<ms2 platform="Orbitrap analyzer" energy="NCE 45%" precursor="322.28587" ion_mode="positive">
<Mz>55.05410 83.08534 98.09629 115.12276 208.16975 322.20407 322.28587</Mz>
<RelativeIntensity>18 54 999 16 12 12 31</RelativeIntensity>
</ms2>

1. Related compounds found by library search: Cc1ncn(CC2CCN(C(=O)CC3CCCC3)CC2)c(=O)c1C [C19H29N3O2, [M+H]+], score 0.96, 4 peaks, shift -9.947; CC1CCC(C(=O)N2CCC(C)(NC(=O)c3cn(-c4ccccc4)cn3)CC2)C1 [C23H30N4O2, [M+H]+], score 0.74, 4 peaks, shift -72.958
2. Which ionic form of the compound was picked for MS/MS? [M+H]+
3. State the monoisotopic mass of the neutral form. 321.2780
4. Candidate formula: C19H35N3O
5. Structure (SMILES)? CC1CN(C)CCN1CC1CCN(C(=O)CC2CCCC2)CC1
